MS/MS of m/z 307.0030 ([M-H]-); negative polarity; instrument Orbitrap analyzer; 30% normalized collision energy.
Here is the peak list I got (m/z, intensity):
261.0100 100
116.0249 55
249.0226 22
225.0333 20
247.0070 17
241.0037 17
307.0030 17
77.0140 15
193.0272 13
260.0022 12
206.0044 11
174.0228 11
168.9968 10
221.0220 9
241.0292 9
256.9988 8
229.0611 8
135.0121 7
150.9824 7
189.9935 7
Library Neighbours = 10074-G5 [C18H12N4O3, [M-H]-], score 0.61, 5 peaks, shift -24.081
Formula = C12H6ClFN4O3
Fragments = 261.0100 C12H5ClFN3O-; 260.0022 C12H4ClFN3O-; 247.0070 C12H5ClFN2O-; 225.0333 C12H4FN3O-; 116.0249 C6H2N3-
Neutral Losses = NO2 (a nitro radical) to 261.0100
Rdbe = 11
Class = Organoheterocyclic compounds / Benzoxadiazoles
Groups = aniline nitrogen; nitro; benzene ring; aryl fluoride; aryl chloride
Smiles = O=[N+]([O-])c1c(Nc2cc(F)cc(Cl)c2)ccc2nonc12
